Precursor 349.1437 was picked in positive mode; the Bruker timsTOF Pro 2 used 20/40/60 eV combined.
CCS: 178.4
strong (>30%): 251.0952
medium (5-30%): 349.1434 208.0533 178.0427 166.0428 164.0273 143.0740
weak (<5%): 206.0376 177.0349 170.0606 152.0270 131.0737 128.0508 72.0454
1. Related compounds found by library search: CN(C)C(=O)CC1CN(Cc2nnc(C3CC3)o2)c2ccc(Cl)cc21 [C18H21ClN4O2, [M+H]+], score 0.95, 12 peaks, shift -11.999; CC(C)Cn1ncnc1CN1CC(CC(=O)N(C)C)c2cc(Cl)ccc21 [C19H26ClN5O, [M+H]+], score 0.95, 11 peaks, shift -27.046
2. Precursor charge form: [M+H]+
3. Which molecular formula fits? C17H21ClN4O2
4. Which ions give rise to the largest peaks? 251.0952 C13H16ClN2O+, 178.0427 C10H9ClN+, 166.0428 C9H9ClN+, 164.0273 C9H7ClN+, 143.0740 C10H9N+
5. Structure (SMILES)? CCc1nnc(CN2CC(CC(=O)N(C)C)c3cc(Cl)ccc32)o1
